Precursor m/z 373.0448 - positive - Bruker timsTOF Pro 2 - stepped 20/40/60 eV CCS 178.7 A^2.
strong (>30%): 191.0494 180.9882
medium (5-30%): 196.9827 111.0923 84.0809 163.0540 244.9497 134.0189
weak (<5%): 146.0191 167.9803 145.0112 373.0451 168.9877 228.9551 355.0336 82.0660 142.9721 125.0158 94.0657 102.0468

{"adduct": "[M+H]+", "neutral_mass": "372.0369", "precursor_ion": "C15H18ClN2O3S2+", "fragments": "244.9497 C9H6ClO2S2+, 146.0191 C9H6S+, 145.0112 C9H5S+, 111.0923 C6H11N2+, 84.0809 C5H10N+", "formula": "C15H17ClN2O3S2", "rdbe": "8", "groups": "lactam; sulfonamide; benzene ring; thiophene; aryl chloride", "smiles": "Cc1sc2ccc(Cl)cc2c1S(=O)(=O)NC1CCCCNC1=O"}
